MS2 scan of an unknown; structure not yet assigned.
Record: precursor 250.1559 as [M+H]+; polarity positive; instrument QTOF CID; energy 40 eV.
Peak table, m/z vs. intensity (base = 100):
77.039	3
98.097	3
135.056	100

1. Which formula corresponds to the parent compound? C13H19N3O2
2. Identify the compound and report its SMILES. O=C(c1n[nH]c2c1CCC2)N1CCCC(O)CC1
